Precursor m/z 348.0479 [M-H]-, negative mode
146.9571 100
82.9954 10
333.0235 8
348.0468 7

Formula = C15H15N3O3S2
Precursor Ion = C15H14N3O3S2-
Fragments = 333.0235 C14H11N3O3S2-; 82.9954 C4H3S-
Groups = sulfonamide, benzene ring, thiophene, pyrazole
Smiles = Cc1c(NS(=O)(=O)c2cccs2)c(=O)n(-c2ccccc2)n1C
Instrument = Orbitrap ID-X
Collision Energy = NCE 20
